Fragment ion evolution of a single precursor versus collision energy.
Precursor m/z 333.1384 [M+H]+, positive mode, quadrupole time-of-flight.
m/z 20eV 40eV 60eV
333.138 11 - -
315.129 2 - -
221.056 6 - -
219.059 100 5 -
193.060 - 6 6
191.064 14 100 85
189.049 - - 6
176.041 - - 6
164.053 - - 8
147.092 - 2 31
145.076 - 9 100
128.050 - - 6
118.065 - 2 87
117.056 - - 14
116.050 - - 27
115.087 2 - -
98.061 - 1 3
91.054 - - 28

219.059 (C11H11N2OS+) dominates at low energy and 145.076 (C9H9N2+) at high energy.
Interpreted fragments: 219.059 C11H11N2OS+; 191.064 C10H11N2S+; 147.092 C9H11N2+; 145.076 C9H9N2+; 118.065 C8H8N+; 117.056 C8H7N+; 116.050 C8H6N+
Formula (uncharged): C16H20N4O2S
Suggested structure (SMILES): n1c(C)c(C)c(C)c(C#N)c1SCC(=O)NC1CCN(C)C1=O
What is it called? 2-[(3-cyano-4,5,6-trimethylpyridin-2-yl)sulfanyl]-N-(1-methyl-2-oxopyrrolidin-3-yl)acetamide
